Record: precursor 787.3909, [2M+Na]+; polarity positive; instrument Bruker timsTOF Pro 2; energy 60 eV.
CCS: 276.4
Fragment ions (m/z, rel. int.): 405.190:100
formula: C21H26N4O3
precursor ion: C42H52N8NaO6+
fragments: 405.190 C21H26N4NaO3+
